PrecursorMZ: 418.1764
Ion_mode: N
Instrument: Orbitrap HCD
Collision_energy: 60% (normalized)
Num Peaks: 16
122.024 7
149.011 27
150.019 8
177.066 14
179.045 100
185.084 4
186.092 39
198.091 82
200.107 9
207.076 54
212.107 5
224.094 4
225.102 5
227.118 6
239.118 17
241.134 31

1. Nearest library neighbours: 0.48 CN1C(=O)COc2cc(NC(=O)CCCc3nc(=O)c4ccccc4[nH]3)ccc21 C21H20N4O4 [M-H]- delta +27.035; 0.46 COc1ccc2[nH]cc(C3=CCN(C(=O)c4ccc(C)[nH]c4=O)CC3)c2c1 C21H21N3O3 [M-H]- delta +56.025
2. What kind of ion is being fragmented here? [M-H]-
3. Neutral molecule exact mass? 419.1845
4. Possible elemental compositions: C18H26N7O3P (+0.5 ppm), C24H25N3O4 (-2.0 ppm), C27H27ClFN (+4.9 ppm); 64 CHNOPSFCl formulas within 5 ppm
5. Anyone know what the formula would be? C24H25N3O4
6. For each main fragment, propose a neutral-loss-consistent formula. 241.134 C15H17N2O-; 207.076 C10H11N2O3-; 198.091 C13H12NO-; 186.092 C12H12NO-; 179.045 C8H7N2O3-
7. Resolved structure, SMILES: Cc1cc(C)c2[nH]c3c(c(=O)c2c1)CN(CC(=O)Nc1ccc2c(c1)OCCO2)CC3
